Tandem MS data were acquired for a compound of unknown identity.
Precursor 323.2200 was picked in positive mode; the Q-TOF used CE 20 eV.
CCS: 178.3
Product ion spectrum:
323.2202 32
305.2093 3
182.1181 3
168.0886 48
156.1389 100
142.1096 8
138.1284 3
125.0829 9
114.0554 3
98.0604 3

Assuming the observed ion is [M+H]+, M is 323.2200 - 1.0073 = 322.2127 Da.
There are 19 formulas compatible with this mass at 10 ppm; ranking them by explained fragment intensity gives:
C15H26N6O2 +3.1 ppm, 100%
C13H31N4O3P -2.0 ppm, 93%
C10H27ClN10 +5.8 ppm, 92%
Given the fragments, C15H26N6O2 is the most plausible formula (+3.1 ppm; RDBE 6).
Annotated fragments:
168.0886 C6H10N5O+, loss of C9H17NO
156.1389 C9H18NO+, loss of C6H9N5O
142.1096 C5H12N5+, loss of C10H15NO2
138.1284 C9H16N+, loss of C6H11N5O2
125.0829 C5H9N4+, loss of C10H18N2O2
Substructures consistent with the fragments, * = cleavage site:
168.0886 *C(=O)NCc1nnc(N(C)C)[nH]1
156.1389 *N1CCCC1C1CCCC1O
142.1096 *NCc1nnc(N(C)C)[nH]1
138.1284 *C1CCCC1C1CCCN1*
Spectrum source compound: O=C(NCc1nnc(N(C)C)[nH]1)N1CCCC1C1CCCC1O, C15H26N6O2.
